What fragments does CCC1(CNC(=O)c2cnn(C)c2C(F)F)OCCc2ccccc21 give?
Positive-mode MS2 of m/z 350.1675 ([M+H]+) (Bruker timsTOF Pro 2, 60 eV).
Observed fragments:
|m/z|intensité|attribution|
|---|---|---|
|81.0453|2|C4H5N2+|
|83.0295|2||
|84.0251|3||
|91.0546|5|C7H7+|
|105.0703|2|C8H9+|
|108.0563|2||
|109.0400|10|C5H5N2O+|
|111.0359|3||
|115.0545|8|C9H7+|
|117.0702|3|C9H9+|
|119.0244|8|C6H3N2O+|
|127.0546|3|C10H7+|
|128.0623|19|C5H7FN3+|
|129.0700|27|C10H9+|
|131.0419|7|C5H5F2N2+|
|136.0507|11|C6H6N3O+|
|139.0305|9|C6H4FN2O+|
|141.0700|10|C11H9+|
|142.0779|16|C6H9FN3+|
|159.0367|100|C6H5F2N2O+|
